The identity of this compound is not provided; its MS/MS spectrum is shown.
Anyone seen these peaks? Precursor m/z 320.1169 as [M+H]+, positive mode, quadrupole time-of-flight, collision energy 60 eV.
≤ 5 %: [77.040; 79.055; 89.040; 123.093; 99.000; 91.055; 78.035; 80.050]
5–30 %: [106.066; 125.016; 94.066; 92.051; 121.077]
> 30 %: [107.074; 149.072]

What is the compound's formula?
C16H18ClN3O2
Structure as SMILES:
COc1cccc(Cl)c1CNC(=O)NCc1cncc(C)c1
